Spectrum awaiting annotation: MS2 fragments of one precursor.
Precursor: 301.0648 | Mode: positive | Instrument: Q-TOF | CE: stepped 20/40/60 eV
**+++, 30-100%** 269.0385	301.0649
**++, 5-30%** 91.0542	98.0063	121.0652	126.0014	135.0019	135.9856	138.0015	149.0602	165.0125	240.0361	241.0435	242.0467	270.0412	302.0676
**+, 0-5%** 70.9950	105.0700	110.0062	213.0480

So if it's [M+H]+, the molecule itself is 301.0648 - 1.0073 = 300.0575 Da.
Filtering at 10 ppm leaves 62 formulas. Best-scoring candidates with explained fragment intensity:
C15H12N2O3S +2.2 ppm, 85%
C10H13ClN6OS +5.1 ppm, 83%
C9H13N6O2PS +5.6 ppm, 85%
Tied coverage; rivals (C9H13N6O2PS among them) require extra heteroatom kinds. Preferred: C15H12N2O3S, +2.2 ppm, RDBE 11.
Subformula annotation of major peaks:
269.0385 C14H9N2O2S+, loss of methanol (CH4O)
241.0435 C13H9N2OS+, loss of C2H4O2
240.0361 C13H8N2OS+, loss of C2H5O2
149.0602 C9H9O2+, loss of C6H4N2OS
135.0019 C6H3N2S+, loss of C9H10O3
121.0652 C8H9O+, loss of C7H4N2O2S
91.0542 C7H7+, loss of C8H6N2O3S; benzyl/tropylium
Structural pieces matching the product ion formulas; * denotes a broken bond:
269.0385 *C(=O)c1ccc(Cc2nc3ccsc3c(=O)[nH]2)cc1
241.0435 *c1ccc(Cc2nc3ccsc3c(=O)[nH]2)cc1
240.0361 *c1ccc(Cc2nc3ccsc3c(=O)[nH]2)cc1
149.0602 *Cc1ccc(C(=O)OC)cc1
Taken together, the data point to c1cc(Cc2nc3ccsc3c(=O)[nH]2)ccc1C(=O)OC (C15H12N2O3S).
